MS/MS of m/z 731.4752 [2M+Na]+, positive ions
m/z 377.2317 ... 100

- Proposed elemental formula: C21H30N4O
- Major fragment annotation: 377.2317 C21H30N4NaO+
- Instrument: Bruker timsTOF Pro 2
- Which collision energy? 40 eV
- Collision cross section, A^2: 291.2
